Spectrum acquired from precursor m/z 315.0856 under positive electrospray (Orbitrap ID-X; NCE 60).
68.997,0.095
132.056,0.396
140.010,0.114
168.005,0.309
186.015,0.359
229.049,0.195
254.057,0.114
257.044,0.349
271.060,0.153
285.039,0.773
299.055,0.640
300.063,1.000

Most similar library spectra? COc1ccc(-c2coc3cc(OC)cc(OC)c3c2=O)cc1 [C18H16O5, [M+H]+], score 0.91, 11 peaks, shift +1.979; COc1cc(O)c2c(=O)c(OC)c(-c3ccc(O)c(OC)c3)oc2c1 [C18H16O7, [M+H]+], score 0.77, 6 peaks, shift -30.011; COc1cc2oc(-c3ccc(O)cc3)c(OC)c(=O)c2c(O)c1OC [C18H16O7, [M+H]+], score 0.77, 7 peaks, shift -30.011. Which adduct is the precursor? [M+H]+. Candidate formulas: C9H15F5O6 (-1.8 ppm), C17H14O6 (-2.3 ppm), C10H16F6O2S (+2.6 ppm), C8H16F2N6OS2 (-3.8 ppm), C13H11ClN8 (-3.8 ppm); 34 CHNOPSFCl formulas within 5 ppm. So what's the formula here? C17H14O6. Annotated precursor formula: C17H15O6+. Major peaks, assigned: 300.063 C16H12O6+, 299.055 C16H11O6+, 285.039 C15H9O6+. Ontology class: Phenylpropanoids and polyketides / Isoflavonoids. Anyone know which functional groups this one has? phenol, methoxy, benzene ring. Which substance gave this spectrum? Irisolidone. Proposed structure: COc1ccc(-c2coc3cc(O)c(OC)c(O)c3c2=O)cc1.
